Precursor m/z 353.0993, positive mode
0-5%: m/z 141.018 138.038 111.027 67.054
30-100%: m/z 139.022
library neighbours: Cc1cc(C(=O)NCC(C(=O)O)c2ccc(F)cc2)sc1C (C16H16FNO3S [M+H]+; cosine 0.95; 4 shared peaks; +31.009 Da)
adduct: [M+H]+
candidate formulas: C16H12N6O4 (+0.1 ppm), C14H14F2N6OS (+0.7 ppm), C16H20N2O3S2 (+1.4 ppm), C15H15F2N4O2P (+5.6 ppm), C9H21FN2O9S (-9.0 ppm); 120 CHNOPSFCl formulas within 10 ppm
formula: C16H20N2O3S2
fragments: 139.022 C7H7OS+
smiles: Cc1cc(C(=O)NCc2ccccc2S(=O)(=O)N(C)C)sc1C
instrument: Bruker timsTOF Pro 2
collision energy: 40 eV
ccs: 180.9
